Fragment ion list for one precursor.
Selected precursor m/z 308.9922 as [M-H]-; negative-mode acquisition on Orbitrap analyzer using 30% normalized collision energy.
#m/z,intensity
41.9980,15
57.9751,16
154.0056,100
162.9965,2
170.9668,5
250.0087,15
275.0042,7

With [M-H]- as the ion type, we get M = 308.9922 + 1.0073 = 309.9995.
48 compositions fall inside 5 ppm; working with C13H11ClN2OS2 (-2.1 ppm; RDBE 9).
Interpreting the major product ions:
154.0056 C7H5ClNO-, loss of C6H5NS2
57.9751 CNS-, loss of C12H10ClNOS
41.9980 CNO-, loss of C12H10ClNS2; cyanate
Candidate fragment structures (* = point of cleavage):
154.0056 *NC(=O)c1ccc(Cl)cc1
Formula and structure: C13H11ClN2OS2; O=C(NC(=S)NCc1cccs1)c1ccc(Cl)cc1
